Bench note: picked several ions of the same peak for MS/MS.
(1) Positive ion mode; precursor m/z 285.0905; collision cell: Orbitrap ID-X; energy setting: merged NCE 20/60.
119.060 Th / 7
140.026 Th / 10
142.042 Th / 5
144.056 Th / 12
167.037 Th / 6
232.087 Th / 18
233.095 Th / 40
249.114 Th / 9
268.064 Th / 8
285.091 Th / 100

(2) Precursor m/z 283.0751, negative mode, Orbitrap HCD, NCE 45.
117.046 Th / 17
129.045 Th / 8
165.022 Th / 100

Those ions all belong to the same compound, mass 284.0832 from 285.0905 as [M+H]+, 284.0824 from 283.0751 as [M-H]-.
Formula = C15H13ClN4
Fragments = from the [M-H]- precursor, 129.045 C8H5N2-
Class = Organoheterocyclic compounds > Diazanaphthalenes > Benzodiazines
Smiles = Cc1ccc(Nc2nc(N)c3ccccc3n2)cc1Cl
Name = RPW-24
